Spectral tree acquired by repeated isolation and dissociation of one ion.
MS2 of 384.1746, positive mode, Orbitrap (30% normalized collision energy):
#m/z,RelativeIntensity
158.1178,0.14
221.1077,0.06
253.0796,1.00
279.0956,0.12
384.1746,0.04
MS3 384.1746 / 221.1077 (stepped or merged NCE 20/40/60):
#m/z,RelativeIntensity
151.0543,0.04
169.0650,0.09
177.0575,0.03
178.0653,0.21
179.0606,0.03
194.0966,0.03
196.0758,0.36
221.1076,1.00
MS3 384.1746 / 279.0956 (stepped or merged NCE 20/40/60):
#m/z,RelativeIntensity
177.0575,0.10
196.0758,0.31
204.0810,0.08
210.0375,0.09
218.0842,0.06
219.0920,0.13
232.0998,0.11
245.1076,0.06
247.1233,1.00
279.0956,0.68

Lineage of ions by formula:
C21H26N3O2S+, minus C6H13NO2S gives C15H13N2+
C21H26N3O2S+, minus C4H11NO2 gives C17H15N2S+
ADDUCT	[M+H]+
FORMULA	C21H25N3O2S
CLASS	Benzothiazepines / Dibenzothiazepines
NAME	quetiapine
SMILES	OCCOCCN1CCN(C2=Nc3ccccc3Sc3ccccc32)CC1
